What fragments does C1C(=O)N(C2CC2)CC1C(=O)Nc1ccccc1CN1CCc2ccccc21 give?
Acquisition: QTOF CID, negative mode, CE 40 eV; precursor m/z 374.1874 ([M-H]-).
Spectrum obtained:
132.0459=1000 [C8H6NO-] 118.0660=630 [C8H8N-] 255.1137=431 [C15H15N2O2-] 374.1886=362 [C23H24N3O2-] 305.1303=356 [C19H17N2O2-] 116.0502=177 [C8H6N-] 241.0980=127 [C14H13N2O2-] 256.1216=124 [C15H16N2O2-] 138.0554=109 [C7H8NO2-] 150.0567=62 [C8H8NO2-] 277.1329=51 [C18H17N2O-] 287.1185=46 [C19H15N2O-]
